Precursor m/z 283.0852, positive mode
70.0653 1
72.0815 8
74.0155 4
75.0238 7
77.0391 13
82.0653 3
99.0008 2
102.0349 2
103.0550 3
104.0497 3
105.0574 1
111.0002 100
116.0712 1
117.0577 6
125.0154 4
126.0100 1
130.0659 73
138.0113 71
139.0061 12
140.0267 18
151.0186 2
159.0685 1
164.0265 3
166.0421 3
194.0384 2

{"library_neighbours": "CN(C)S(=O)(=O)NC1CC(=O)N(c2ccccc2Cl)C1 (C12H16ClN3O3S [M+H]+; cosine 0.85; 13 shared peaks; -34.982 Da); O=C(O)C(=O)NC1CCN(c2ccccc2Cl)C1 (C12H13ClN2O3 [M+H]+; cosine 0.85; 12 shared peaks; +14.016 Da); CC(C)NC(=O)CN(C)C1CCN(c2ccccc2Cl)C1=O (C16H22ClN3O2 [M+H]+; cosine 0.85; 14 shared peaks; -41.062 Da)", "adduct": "[M+H]+", "candidate_formulas": "C8H12F2N4O5 (+1.2 ppm), C13H15ClN2O3 (+2.8 ppm), C11H11FN4O4 (+5.3 ppm), C11H12ClFN6 (-5.9 ppm); 34 CHNOPSFCl formulas within 10 ppm", "formula": "C13H15ClN2O3", "precursor_ion": "C13H16ClN2O3+", "fragments": "140.0267 C7H7ClN+, 138.0113 C7H5ClN+, 130.0659 C9H8N+, 111.0002 C6H4Cl+, 77.0391 C6H5+", "smiles": "C1(N(C)CC(=O)O)CCN(c2ccccc2Cl)C1=O", "instrument": "Bruker timsTOF Pro 2", "collision_energy": "60 eV", "ccs": "160.0"}
